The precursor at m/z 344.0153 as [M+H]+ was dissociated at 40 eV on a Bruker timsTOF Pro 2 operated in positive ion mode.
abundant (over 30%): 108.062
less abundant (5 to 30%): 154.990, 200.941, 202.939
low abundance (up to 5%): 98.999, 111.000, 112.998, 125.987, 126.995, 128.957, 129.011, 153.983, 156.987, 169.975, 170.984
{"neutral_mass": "343.0093", "precursor_ion": "C11H13ClF2NO5S+", "fragments": "200.941 C7H2ClO3S+, 126.995 C6H4ClO+", "formula": "C11H12ClF2NO5S", "rdbe": "5", "groups": "carboxylic acid; methoxy; sulfonamide; benzene ring; aryl chloride", "smiles": "COc1c(C(=O)O)cc(Cl)cc1S(=O)(=O)N(C)CC(F)F", "name": "5-chloro-3-[(2,2-difluoroethyl)(methyl)sulfamoyl]-2-methoxybenzoic acid"}
